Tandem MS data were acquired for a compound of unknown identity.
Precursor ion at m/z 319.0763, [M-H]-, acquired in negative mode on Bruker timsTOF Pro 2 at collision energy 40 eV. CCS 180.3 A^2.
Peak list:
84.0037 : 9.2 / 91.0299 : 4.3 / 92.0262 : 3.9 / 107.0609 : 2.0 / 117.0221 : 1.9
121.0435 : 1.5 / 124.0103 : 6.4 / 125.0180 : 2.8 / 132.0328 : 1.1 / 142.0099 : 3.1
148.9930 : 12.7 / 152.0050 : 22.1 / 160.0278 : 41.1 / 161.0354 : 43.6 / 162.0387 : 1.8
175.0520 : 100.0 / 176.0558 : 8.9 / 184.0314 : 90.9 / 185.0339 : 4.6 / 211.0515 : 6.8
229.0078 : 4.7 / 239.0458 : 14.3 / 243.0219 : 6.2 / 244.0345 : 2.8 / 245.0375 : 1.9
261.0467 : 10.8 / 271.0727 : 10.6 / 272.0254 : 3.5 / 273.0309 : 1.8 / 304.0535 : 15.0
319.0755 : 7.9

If [M-H]- is correct, the neutral compound is 319.0763 + 1.0073 = 320.0836 Da.
78 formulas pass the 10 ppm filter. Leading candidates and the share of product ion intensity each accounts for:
C13H10F2N6O2 +0.8 ppm, 86%
C15H16N2O4S +1.6 ppm, 96%
C12H17FN2O5S -2.0 ppm, 94%
C11H20F3O3PS +4.0 ppm, 89%
C10H17ClN6O2S +4.2 ppm, 97%
Candidate C15H16N2O4S preferred (+1.6 ppm, RDBE 9); candidates such as C10H17ClN6O2S achieve the same coverage only with more heteroatom kinds.
Consistent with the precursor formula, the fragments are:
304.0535 C14H12N2O4S-, loss of a methyl radical (CH3)
243.0219 C12H7N2O2S-, loss of C3H8O2
229.0078 C11H5N2O2S-, loss of C4H10O2
184.0314 C7H8N2O2S-, loss of C8H7O2
152.0050 C6H4N2OS-, loss of C9H11O3
124.0103 C5H4N2S-, loss of C10H11O4
92.0262 C6H4O-, loss of C9H11N2O3S
Portions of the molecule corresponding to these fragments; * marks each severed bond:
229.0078 *c1nc(NC(=O)c2cccc(OC)c2)sc1*
184.0314 *Nc1nc(CC)c(C(=O)OC)s1
124.0103 *Nc1nc(CC)c(*)s1
92.0262 *Oc1cccc(*)c1
Final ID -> CCc1nc(NC(=O)c2cccc(OC)c2)sc1C(=O)OC | C15H16N2O4S
